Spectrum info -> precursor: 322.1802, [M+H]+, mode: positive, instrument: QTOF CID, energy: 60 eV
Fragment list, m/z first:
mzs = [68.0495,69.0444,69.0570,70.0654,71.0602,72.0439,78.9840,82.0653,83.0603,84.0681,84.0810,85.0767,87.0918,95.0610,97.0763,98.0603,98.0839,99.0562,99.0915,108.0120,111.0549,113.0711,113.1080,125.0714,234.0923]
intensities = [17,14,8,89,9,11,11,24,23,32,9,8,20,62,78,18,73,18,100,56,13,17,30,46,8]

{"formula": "C13H27N3O4S", "smiles": "CC(C)(C)C(O)CN1CCN(C(=O)CNS(C)(=O)=O)CC1"}
